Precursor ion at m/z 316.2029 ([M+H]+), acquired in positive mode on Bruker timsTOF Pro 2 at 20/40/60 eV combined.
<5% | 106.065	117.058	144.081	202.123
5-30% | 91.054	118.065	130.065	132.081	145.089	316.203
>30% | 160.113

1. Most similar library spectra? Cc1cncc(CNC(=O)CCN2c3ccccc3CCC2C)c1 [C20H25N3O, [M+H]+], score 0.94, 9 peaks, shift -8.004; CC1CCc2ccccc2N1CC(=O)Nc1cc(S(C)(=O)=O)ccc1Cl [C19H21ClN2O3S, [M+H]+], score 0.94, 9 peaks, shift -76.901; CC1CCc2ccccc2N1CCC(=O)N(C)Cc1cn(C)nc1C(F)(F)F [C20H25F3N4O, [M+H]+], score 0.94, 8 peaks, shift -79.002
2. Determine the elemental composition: C18H25N3O2
3. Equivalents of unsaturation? 8
4. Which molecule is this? 3-(2-methyl-1,2,3,4-tetrahydroquinolin-1-yl)-N-(1-methyl-2-oxopyrrolidin-3-yl)propanamide
5. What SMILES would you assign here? CC1CCc2ccccc2N1CCC(=O)NC1CCN(C)C1=O
